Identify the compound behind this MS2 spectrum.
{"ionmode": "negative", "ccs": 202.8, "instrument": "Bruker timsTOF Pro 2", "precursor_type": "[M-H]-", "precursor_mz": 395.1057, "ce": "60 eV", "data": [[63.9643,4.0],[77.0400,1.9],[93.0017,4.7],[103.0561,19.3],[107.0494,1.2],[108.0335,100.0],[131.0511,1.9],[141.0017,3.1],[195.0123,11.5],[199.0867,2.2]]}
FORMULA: C21H20N2O4S
NAME: 2-(ethanesulfonyl)-N-[6-(4-methylphenoxy)pyridin-3-yl]benzamide
SMILES: CCS(=O)(=O)c1ccccc1C(=O)Nc1ccc(Oc2ccc(C)cc2)nc1
